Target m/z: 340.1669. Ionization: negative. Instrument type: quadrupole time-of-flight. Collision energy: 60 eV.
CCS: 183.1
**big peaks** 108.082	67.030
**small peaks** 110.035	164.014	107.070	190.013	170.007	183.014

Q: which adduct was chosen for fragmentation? [M-H]-. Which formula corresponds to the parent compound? C19H23N3O3. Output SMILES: CC(CNC(=O)c1ccnn1C1CCCC1)(C(=O)O)c1ccccc1.
